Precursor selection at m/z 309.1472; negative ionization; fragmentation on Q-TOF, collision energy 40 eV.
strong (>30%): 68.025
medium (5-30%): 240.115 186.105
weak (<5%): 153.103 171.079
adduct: [M-H]-
formula: C16H18N6O
smiles: Cc1ccccc1-c1cc(NC(=O)CCn2cncn2)n(C)n1
